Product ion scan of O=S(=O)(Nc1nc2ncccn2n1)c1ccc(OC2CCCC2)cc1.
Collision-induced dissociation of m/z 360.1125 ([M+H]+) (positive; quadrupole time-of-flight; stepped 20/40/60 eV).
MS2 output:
93.0338 (95)
133.0401 (109)
135.0544 (507)
136.0621 (226)
142.0077 (74)
156.9960 (57)
173.0348 (65)
185.0587 (118)
198.0085 (99)
226.0726 (364)
292.0503 (274)
360.1131 (1000)
Collision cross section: 191.2
